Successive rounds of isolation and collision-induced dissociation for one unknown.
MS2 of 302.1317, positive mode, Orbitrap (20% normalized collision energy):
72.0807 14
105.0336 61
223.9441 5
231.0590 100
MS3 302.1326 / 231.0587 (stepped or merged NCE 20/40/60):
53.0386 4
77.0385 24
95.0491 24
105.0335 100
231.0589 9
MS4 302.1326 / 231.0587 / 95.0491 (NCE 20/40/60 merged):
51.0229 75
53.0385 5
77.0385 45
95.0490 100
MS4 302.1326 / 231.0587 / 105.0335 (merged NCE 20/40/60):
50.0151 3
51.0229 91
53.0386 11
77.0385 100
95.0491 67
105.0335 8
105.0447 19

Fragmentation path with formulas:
C16H20N3OS+, minus C4H9N gives C12H11N2OS+, minus C5H6N2S gives C7H5O+
1. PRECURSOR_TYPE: [M+H]+
2. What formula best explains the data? C16H19N3OS
3. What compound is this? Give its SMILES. Cc1nc(NC(=O)c2ccccc2)sc1CN1CCCC1
